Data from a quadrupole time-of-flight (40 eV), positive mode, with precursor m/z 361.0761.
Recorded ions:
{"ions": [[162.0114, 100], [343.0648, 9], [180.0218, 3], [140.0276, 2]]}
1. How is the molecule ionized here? [M+H]+
2. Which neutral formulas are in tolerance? C12H22Cl2N2O4S (+3.0 ppm), C18H14ClFN2O3 (+3.1 ppm), C9H15F6N2O4P (+4.1 ppm), C13H23Cl2O5P (+7.8 ppm); 141 CHNOPSFCl formulas within 10 ppm
3. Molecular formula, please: C18H14ClFN2O3
4. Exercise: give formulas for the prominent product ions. 343.0648 C18H13ClFN2O2+
5. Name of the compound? 7-chloro-N-(2-fluoro-4,5-dimethoxyphenyl)quinoline-2-carboxamide
6. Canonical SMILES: c1(OC)cc(F)c(NC(=O)c2ccc3ccc(Cl)cc3n2)cc1OC
